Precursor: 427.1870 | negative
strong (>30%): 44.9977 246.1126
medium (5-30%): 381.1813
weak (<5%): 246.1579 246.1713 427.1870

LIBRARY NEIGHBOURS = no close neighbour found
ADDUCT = [M+HCOO]-
CANDIDATE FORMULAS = C18H30F3O3P (+0.9 ppm), C22H26N2O4 (-1.2 ppm), C15H23F5N6 (-4.3 ppm), C11H27F4N6O2P (+4.9 ppm), C18H33F2O2PS (-5.0 ppm); 36 CHNOPSFCl formulas within 5 ppm
FORMULA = C22H26N2O4
GROUPS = amide; lactam; methoxy; benzene ring
SMILES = CCCOc1ccc(CNC(=O)C2CC(=O)N(c3ccc(OC)cc3)C2)cc1
INSTRUMENT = Orbitrap ID-X
COLLISION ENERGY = 15% (normalized)
